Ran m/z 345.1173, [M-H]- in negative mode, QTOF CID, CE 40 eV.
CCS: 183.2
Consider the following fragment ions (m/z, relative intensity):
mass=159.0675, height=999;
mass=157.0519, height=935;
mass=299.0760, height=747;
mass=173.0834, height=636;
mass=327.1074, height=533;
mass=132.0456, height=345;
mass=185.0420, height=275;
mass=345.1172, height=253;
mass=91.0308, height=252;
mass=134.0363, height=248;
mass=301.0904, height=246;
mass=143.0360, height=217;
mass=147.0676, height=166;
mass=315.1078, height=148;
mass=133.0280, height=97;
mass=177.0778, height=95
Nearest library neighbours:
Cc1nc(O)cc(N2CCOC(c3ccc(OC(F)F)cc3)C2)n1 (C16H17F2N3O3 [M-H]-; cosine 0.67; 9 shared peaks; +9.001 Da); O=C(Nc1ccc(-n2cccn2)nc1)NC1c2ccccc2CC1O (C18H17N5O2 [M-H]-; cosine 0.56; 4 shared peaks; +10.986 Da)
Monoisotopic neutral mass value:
346.1241
Suggest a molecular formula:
C17H16F2N4O2
Annotate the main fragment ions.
327.1074 C17H13F2N4O-; 299.0760 C15H9F2N4O-; 173.0834 C9H9N4-; 159.0675 C8H7N4-; 157.0519 C8H5N4-
Molecular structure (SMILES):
FC(F)Oc1ccc(C2CN(c3ncnc4[nH]ccc34)CCO2)cc1
